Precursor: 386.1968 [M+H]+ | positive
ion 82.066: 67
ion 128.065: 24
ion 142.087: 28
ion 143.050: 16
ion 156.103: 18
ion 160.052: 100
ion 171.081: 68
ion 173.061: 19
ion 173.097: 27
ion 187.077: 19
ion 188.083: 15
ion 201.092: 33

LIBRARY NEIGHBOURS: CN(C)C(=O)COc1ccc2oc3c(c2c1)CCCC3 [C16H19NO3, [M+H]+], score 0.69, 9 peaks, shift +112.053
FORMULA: C22H27NO5
FRAGMENTS: 171.081 C12H11O+, 160.052 C10H8O2+, 82.066 C5H8N+
SMILES: CCOC(=O)C1CCN(C(=O)COc2ccc3oc4c(c3c2)CCCC4)CC1
INSTRUMENT: Bruker timsTOF Pro 2
COLLISION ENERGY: 60 eV
CCS: 203.2
